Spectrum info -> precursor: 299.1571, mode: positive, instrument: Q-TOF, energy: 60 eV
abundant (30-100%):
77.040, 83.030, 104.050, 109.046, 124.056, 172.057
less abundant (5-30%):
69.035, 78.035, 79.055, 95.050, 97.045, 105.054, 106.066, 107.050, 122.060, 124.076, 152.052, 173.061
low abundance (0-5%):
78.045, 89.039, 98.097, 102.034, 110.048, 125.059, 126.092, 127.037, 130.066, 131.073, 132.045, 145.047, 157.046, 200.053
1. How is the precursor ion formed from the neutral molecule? [M+H]+
2. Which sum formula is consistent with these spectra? C15H20F2N2O2
3. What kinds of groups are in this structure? amide; secondary amine; benzene ring; pyrrolidine
4. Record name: N-[3-(difluoromethoxy)-4-methylphenyl]-2-ethylpyrrolidine-3-carboxamide
5. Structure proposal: CCC1NCCC1C(=O)Nc1ccc(C)c(OC(F)F)c1
